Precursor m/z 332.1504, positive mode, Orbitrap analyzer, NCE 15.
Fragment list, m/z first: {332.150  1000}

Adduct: [M+H]+
Candidate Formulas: C19H17N5O (-0.6 ppm), C11H19ClFN9 (-1.4 ppm), C14H17F4N5 (+3.4 ppm), C8H20ClF2N9O (-4.9 ppm); 22 CHNOPSFCl formulas within 5 ppm
Formula: C19H17N5O
